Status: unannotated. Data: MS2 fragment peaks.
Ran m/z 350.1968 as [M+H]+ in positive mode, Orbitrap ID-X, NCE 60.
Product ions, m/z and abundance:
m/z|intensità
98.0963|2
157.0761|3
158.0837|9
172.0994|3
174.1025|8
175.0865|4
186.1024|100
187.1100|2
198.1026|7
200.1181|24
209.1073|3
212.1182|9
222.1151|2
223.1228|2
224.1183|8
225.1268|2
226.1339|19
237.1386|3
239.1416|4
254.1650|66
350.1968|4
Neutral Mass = 349.1903
Precursor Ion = C20H24N5O+
Fragments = 254.1650 C16H20N3+, 226.1339 C14H16N3+, 212.1182 C13H14N3+, 200.1181 C12H14N3+, 186.1024 C11H12N3+
Formula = C20H23N5O
Rdbe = 12
Groups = aniline nitrogen; pyridine; piperidine
Smiles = Cc1cc(C)c2ccc(N3CCC(COc4cnccn4)CC3)nc2n1
